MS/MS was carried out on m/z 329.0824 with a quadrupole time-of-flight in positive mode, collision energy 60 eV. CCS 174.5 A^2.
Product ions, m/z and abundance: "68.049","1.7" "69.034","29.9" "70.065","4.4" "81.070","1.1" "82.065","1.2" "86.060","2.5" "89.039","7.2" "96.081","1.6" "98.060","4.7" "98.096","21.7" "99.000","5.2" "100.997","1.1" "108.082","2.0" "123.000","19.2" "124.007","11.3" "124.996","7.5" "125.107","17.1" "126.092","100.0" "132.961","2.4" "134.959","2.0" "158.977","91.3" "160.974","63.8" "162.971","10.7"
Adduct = [M+H]+
Formula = C15H18Cl2N2O2
Smiles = C(=O)(Cc1cc(Cl)ccc1Cl)NC(C)CN1CCCC1=O
